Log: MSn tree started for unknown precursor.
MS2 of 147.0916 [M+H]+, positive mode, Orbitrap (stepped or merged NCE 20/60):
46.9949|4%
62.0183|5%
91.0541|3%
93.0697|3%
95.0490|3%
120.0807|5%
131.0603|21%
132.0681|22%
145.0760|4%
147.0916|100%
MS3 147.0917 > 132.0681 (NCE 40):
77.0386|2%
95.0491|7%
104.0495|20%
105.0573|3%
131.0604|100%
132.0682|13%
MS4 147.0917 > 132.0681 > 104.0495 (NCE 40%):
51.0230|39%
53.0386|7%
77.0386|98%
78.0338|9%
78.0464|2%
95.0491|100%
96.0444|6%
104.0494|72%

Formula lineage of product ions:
C9H11N2+ -(CH3)-> C8H8N2+ -(CH2N)-> C7H6N+
- Write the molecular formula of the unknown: C9H10N2
- Superclass/class: Organoheterocyclic compounds > Benzimidazoles
- Which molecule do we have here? 5,6-Dimethylbenzimidazole
- Please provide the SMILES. Cc1cc2nc[nH]c2cc1C
